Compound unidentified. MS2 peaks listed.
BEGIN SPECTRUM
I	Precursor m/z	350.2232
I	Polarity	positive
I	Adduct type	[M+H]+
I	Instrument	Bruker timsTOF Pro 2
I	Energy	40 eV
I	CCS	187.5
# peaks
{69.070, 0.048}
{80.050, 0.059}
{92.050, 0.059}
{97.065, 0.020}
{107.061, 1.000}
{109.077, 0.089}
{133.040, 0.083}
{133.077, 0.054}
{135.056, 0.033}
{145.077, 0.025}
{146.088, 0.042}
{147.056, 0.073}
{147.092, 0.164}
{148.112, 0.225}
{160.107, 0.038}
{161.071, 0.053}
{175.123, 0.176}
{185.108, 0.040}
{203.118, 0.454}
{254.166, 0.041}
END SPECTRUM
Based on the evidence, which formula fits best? C22H27N3O
Does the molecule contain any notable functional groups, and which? amide, tertiary amine, benzene ring, pyridine
Propose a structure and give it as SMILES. CC(C(=O)Nc1ncccc1CN1CCc2ccccc2CC1)C1CC1
